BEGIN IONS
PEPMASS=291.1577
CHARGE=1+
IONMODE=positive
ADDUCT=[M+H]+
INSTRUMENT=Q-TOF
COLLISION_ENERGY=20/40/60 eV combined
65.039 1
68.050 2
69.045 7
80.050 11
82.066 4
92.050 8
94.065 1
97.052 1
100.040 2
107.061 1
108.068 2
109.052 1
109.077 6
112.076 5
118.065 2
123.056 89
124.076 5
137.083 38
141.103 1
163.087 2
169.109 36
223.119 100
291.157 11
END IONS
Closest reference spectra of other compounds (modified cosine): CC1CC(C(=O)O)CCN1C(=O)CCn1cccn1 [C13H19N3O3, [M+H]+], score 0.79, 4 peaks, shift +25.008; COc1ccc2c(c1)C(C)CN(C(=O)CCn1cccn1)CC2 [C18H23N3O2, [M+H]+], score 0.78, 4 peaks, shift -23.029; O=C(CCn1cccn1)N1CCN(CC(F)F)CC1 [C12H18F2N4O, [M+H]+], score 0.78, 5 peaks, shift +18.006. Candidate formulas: C18H23FS (-0.1 ppm), C11H23N4O3P (-1.2 ppm), C13H18N6O2 (+4.5 ppm), C8H19ClN10 (+7.4 ppm); 22 CHNOPSFCl formulas within 10 ppm. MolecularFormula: C13H18N6O2. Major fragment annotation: 223.119 C10H15N4O2+; 169.109 C7H13N4O+; 137.083 C6H9N4+; 123.056 C6H7N2O+; 112.076 C6H10NO+; 92.050 C6H6N+; 80.050 C5H6N+; 69.045 C3H5N2+. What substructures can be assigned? amide; methoxy; pyrrolidine; pyrazole. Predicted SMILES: COC1CN(C(=O)CCn2cccn2)CC1c1c[nH]nn1.
